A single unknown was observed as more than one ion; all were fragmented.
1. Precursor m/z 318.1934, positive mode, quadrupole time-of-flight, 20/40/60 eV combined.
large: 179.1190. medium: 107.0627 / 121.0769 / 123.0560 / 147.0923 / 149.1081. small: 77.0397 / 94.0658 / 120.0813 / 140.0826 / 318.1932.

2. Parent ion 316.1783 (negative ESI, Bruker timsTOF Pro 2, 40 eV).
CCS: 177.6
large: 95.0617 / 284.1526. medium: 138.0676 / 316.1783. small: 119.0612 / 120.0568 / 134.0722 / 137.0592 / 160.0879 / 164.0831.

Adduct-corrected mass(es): 317.1861 from 318.1934 as [M+H]+, 317.1856 from 316.1783 as [M-H]-.
formula: C16H23N5O2
fragments: from the [M+H]+ precursor, 179.1190 C10H15N2O+; 149.1081 C9H13N2+; 147.0923 C9H11N2+; 123.0560 C6H7N2O+; 121.0769 C7H9N2+
smiles: c1(C(=O)NC2CCCc3cnn(CCOC)c32)nc(C)[nH]c1C
name: N-[1-(2-methoxyethyl)-4,5,6,7-tetrahydro-1H-indazol-7-yl]-2,5-dimethyl-1H-imidazole-4-carboxamide
